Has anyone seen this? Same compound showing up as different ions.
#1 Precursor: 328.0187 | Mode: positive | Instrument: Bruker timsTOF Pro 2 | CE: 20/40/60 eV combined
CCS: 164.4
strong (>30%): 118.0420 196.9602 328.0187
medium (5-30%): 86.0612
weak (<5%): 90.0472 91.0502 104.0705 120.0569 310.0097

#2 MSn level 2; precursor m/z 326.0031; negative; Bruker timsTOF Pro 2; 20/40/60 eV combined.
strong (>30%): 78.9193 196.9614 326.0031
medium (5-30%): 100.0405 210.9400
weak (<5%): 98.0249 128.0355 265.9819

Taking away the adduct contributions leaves 327.0114 from 328.0187 as [M+H]+; 327.0104 from 326.0031 as [M-H]-.
{"formula": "C13H14BrNO4", "fragments": "from the [M-H]- precursor, 210.9400 C8H4BrO2-; 196.9614 C8H6BrO-; 128.0355 C5H6NO3-; 100.0405 C4H6NO2-; 78.9193 Br-", "smiles": "O=C(NC1COCC1O)C1COc2ccc(Br)cc21"}
